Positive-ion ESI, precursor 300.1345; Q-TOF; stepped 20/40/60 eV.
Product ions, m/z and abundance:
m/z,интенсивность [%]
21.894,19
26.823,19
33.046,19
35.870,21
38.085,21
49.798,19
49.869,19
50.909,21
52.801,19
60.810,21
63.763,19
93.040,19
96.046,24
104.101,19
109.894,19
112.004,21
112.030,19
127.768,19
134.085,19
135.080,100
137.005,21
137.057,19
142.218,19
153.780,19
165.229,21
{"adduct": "[M+H]+", "formula": "C16H17N3O3", "fragments": "134.085 C8H10N2+, 112.030 C9H4+, 96.046 C5H6NO+", "smiles": "Cc1cc(C(=O)N2CC(C(N)=O)C(c3ccccc3)C2)on1"}
